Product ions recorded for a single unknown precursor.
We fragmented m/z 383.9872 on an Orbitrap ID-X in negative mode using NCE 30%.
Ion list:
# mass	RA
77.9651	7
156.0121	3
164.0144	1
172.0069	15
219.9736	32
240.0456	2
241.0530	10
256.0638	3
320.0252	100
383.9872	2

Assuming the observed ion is [M-H]-, M is 383.9872 + 1.0073 = 384.9945 Da.
85 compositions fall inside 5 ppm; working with C14H12ClN3O4S2 (-3.4 ppm; RDBE 10).
Annotated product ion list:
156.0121 C6H6NO2S-, loss of C8H5ClN2O2S
77.9651 NO2S-, loss of C14H11ClN2O2S
Matched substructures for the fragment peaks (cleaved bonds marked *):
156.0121 *c1ccc(S(N)(=O)=O)cc1
77.9651 *S(N)(=O)=O
Which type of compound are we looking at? Benzene and substituted derivatives / Sulfanilides
These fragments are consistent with Indisulam, C14H12ClN3O4S2 (NS(=O)(=O)c1ccc(S(=O)(=O)Nc2cccc3c(Cl)c[nH]c23)cc1).
